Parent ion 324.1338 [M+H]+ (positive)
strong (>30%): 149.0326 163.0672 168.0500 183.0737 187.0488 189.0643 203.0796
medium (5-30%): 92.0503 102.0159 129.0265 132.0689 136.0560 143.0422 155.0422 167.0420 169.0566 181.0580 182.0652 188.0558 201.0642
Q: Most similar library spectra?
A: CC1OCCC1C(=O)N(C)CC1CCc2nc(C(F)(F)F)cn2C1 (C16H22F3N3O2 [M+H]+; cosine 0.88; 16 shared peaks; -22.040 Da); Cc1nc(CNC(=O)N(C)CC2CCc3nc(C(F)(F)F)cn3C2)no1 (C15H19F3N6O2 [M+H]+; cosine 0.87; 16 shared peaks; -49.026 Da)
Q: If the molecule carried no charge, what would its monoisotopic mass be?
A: 323.1257
Q: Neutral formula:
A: C13H17F4N3O2
Q: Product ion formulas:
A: 203.0796 C9H10F3N2+, 182.0652 C9H8F2N2+, 167.0420 C8H5F2N2+, 149.0326 C5H4F3N2+, 92.0503 C3H7FNO+
Q: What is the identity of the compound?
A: 2-fluoroethyl N-methyl-N-{[2-(trifluoromethyl)-5H,6H,7H,8H-imidazo[1,2-a]pyridin-6-yl]methyl}carbamate
Q: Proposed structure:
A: CN(CC1CCc2nc(C(F)(F)F)cn2C1)C(=O)OCCF
Q: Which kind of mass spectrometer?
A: Bruker timsTOF Pro 2
Q: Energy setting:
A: 60 eV
Q: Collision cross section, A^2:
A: 162.0
